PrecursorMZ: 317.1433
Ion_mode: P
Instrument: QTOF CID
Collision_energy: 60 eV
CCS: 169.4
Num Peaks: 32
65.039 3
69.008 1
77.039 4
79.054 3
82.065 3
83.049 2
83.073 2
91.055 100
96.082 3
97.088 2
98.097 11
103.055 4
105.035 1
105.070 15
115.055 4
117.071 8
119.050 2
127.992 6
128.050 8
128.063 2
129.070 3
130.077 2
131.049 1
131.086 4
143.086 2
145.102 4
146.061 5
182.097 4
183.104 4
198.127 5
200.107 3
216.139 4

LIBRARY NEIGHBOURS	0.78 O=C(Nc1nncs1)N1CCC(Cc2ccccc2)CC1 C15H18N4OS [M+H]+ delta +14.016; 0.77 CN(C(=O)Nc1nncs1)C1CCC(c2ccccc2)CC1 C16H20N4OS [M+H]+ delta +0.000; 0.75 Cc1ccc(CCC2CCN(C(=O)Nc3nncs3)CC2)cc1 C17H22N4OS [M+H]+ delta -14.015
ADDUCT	[M+H]+
FORMULA	C16H20N4OS
PRECURSOR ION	C16H21N4OS+
SMILES	CC1(C)CCN(C(=O)Nc2nncs2)CC1c1ccccc1
